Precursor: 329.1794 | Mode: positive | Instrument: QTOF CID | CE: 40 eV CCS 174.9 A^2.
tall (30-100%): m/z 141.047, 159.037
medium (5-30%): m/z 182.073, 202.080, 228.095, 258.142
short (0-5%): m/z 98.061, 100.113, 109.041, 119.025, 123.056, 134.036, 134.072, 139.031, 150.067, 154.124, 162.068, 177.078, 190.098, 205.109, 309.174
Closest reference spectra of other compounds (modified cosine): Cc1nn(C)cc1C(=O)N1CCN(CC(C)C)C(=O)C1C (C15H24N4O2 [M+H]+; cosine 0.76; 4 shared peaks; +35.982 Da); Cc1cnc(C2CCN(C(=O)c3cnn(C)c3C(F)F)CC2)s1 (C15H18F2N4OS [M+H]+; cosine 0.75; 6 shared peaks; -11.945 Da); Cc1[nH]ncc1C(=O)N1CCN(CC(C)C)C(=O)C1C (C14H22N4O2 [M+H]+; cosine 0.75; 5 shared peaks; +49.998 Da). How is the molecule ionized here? [M+H]+. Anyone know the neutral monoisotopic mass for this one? 328.1711. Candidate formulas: C17H26ClFN2O (+1.1 ppm), C16H26FN2O2P (+1.6 ppm), C15H22F2N4O2 (+3.2 ppm), C15H25FN4OS (-3.6 ppm), C20H22F2N2 (-9.1 ppm); 35 CHNOPSFCl formulas within 10 ppm. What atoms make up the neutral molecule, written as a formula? C15H22F2N4O2. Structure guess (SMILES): CC(C)CN1CCN(C(=O)c2cnn(C)c2C(F)F)C(C)C1=O.
